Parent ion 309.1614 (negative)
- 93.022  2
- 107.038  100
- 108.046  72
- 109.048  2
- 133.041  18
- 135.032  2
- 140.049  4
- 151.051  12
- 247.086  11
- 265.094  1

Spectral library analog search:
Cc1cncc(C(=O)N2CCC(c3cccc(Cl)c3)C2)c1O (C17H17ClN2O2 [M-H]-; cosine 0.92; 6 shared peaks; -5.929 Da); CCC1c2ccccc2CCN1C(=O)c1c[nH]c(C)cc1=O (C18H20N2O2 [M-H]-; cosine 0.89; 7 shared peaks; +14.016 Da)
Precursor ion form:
[M-H]-
Possible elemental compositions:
C19H22N2O2 (+1.8 ppm), C16H23FN2O3 (-1.9 ppm), C11H26N4O4S (+3.9 ppm), C14H22F4N2O (+6.0 ppm), C14H28FO4P (-7.2 ppm); 26 CHNOPSFCl formulas within 10 ppm
Q: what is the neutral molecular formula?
C19H22N2O2
Top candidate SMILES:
CCCC1c2ccccc2CCN1C(=O)c1c[nH]c(C)cc1=O
Instrument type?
Bruker timsTOF Pro 2
Energy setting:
60 eV
Collision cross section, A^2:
178.9
